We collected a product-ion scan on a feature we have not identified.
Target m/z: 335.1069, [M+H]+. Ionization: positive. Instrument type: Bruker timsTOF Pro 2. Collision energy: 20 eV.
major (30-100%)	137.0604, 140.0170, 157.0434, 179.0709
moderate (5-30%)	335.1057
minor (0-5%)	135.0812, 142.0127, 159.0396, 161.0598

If [M+H]+ is correct, the neutral compound is 335.1069 - 1.0073 = 334.0996 Da.
The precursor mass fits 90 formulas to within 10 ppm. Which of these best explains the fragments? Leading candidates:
C13H19FN2O5S -0.7 ppm, 100%
C9H15F5N6S -0.8 ppm, 100%
C16H18N2O4S +2.7 ppm, 100%
Both C16H18N2O4S and C9H15F5N6S account for the product ions equally. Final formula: C16H18N2O4S (+2.7 ppm, RDBE 9).
Peak-by-peak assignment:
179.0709 C10H11O3+, loss of C6H8N2OS
157.0434 C6H9N2OS+, loss of C10H10O3
140.0170 C6H6NOS+, loss of C10H13NO3
137.0604 C8H9O2+, loss of C8H10N2O2S
Explained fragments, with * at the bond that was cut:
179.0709 *C(CC(=O)O)c1ccc(OC)cc1
157.0434 *NC(=O)CCc1nccs1
140.0170 *C(=O)CCc1nccs1
The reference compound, OC(=O)CC(NC(=O)CCc1nccs1)c1ccc(OC)cc1, has the formula C16H18N2O4S.
